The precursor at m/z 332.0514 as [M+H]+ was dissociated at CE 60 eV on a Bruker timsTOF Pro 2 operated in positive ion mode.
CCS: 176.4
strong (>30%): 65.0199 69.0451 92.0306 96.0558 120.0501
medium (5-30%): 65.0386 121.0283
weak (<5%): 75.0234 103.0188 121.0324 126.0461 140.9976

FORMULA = C12H11F2N3O4S
NAME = 4-{[1-(2,2-difluoroethyl)-1H-pyrazol-4-yl]sulfamoyl}benzoic acid
SMILES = O=C(O)c1ccc(S(=O)(=O)Nc2cnn(CC(F)F)c2)cc1
